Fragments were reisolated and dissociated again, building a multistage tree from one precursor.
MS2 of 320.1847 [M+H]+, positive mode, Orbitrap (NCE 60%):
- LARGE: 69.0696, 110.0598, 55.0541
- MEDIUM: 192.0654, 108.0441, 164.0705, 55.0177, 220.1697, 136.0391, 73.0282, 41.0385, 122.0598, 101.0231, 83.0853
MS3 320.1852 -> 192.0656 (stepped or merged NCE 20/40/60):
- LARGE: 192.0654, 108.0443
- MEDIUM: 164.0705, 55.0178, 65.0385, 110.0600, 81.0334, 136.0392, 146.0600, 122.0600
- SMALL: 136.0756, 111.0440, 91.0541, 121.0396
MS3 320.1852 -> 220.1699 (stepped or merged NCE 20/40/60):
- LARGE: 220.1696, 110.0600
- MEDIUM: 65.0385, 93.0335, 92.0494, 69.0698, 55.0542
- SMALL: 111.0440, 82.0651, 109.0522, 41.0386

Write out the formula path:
C18H26NO4+ -(C8H16O)-> C10H10NO3+
C18H26NO4+ -(C4H4O3)-> C14H22NO+
FORMULA	C18H25NO4
SMILES	O=C(O)CCC(=O)Nc1ccc(OCCC2CCCCC2)cc1
